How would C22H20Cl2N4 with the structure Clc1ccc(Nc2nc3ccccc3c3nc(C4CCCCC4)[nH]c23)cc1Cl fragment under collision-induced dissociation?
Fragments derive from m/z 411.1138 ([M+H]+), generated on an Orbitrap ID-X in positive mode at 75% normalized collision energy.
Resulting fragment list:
high: [55.0540 [C4H7+] / 114.0335 / 141.0443 / 186.0659 / 195.0790 [C12H9N3+] / 293.0595 [C16H10ClN4+] / 321.0904 [C18H14ClN4+] / 329.0356 [C16H11Cl2N4+] / 375.1378 [C22H20ClN4+]]
mid: [117.0570 / 132.0441 / 159.0550 / 168.0555 [C10H6N3+] / 182.0710 [C11H8N3+] / 222.1029 [C14H12N3+] / 258.0902 [C16H10N4+] / 267.0559 / 342.0436 [C17H12Cl2N4+] / 367.0517 [C19H13Cl2N4+] / 411.1143 [C22H21Cl2N4+]]
